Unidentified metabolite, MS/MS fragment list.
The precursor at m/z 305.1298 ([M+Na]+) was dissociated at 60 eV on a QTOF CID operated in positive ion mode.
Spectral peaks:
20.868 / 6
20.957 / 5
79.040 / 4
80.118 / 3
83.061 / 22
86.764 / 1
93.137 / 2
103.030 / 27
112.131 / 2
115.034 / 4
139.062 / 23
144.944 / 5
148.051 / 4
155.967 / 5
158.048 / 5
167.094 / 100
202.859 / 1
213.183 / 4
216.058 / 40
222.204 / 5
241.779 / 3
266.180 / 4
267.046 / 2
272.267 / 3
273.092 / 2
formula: C14H22N2O2S
smiles: Cc1nscc1C(=O)NCC1CCOC1C(C)(C)C
name: N-{[(2S,3R)-2-tert-butyloxolan-3-yl]methyl}-3-methyl-1,2-thiazole-4-carboxamide
